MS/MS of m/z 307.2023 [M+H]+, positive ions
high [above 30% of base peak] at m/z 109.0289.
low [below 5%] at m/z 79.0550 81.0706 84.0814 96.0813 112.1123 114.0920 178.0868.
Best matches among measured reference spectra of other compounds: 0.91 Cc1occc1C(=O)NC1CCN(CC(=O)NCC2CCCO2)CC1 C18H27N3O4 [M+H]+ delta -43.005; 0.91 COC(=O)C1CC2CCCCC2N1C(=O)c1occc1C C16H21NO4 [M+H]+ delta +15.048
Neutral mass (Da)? 306.1943
What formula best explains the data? C17H26N2O3
Which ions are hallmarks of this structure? 84.0814 = tetrahydropyridinium (piperidine type)
Can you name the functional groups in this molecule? amide; alcohol; tertiary amine; piperidine; furan
Write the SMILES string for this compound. Cc1occc1C(=O)NC1CCN(CCC2(O)CCC2)CC1
Give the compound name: N-{1-[2-(1-hydroxycyclobutyl)ethyl]piperidin-4-yl}-2-methylfuran-3-carboxamide
MS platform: Bruker timsTOF Pro 2
Energy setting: 60 eV
CCS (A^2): 177.0
